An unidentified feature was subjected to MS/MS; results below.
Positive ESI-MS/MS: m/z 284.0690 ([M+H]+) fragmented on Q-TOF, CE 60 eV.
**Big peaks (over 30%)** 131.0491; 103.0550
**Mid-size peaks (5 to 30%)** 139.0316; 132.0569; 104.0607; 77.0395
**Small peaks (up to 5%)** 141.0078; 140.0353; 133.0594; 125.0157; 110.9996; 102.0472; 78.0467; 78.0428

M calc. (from [M+H]+): 284.0690 - 1.0073 = 283.0617 Da
Accurate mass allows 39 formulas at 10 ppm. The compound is C13H14ClNO4 (+2.1 ppm, 7 rings plus double bonds).
Key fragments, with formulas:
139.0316 C8H8Cl+, loss of C5H7NO4
131.0491 C9H7O+, loss of C4H8ClNO3
110.9996 C6H4Cl+, loss of C7H11NO4
103.0550 C8H7+, loss of C5H8ClNO4
77.0395 C6H5+, loss of C7H10ClNO4; phenyl
Pretty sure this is O=C(O)CCNC(=O)C1COc2ccc(Cl)cc2C1 - formula checks out as C13H14ClNO4.
